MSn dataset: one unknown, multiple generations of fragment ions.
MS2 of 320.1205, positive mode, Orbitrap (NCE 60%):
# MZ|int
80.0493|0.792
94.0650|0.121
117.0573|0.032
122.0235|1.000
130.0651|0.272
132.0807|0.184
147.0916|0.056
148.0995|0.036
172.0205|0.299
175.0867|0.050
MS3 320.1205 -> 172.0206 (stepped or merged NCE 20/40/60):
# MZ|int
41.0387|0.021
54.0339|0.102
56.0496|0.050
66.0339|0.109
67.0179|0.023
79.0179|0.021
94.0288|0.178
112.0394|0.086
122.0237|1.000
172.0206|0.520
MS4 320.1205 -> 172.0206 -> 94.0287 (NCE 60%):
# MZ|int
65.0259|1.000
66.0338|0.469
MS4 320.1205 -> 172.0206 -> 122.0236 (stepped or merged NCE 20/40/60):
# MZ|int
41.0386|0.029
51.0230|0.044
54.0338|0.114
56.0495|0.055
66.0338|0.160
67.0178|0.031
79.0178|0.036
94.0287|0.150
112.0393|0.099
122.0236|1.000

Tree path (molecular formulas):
C16H16F2N3O2+ -(C9H12N2)-> C7H4F2NO2+ -(C2F2O)-> C5H4NO+
C16H16F2N3O2+ -(C9H12N2)-> C7H4F2NO2+ -(CF2)-> C6H4NO2+
Question: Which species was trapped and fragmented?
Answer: [M+H]+
Question: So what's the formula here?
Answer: C16H15F2N3O2
Question: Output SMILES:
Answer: FC(F)Oc1ccc(C(=O)N2CCCC2c2ccncc2)cn1
